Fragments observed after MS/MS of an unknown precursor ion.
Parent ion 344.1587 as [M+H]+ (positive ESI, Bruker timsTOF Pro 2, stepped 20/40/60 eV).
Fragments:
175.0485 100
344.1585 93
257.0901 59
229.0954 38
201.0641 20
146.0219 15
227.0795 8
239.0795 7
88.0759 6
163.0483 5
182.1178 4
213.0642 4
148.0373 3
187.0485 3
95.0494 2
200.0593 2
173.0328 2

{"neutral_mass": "343.1508", "fragments": "257.0901 C12H12F3N2O+, 229.0954 C11H12F3N2+, 175.0485 C7H6F3N2+", "formula": "C16H20F3N3O2", "smiles": "O=C(C1CCN(c2cc(C(F)(F)F)ccn2)CC1)N1CCOCC1"}
